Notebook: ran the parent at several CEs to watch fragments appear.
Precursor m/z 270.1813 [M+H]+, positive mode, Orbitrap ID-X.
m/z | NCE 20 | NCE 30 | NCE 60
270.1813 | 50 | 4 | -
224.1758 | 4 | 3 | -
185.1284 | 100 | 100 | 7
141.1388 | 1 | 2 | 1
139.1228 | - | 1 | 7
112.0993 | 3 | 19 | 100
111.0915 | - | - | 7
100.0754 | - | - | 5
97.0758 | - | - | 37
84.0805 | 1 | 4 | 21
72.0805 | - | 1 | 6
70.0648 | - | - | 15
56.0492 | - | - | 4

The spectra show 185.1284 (C9H17N2O2+) as the strongest signal at low energy, with 112.0993 (C6H12N2+) taking its place at high energy.
Note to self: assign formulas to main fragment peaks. 185.1284 C9H17N2O2+, 112.0993 C6H12N2+, 97.0758 C5H9N2+, 84.0805 C5H10N+, 70.0648 C4H8N+
MolecularFormula: C13H23N3O3
Canonical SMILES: CC(C(=O)O)N1CCN(C(C)C(=O)NC2CC2)CC1
What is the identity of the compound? 2-{4-[1-(cyclopropylcarbamoyl)ethyl]piperazin-1-yl}propanoic acid
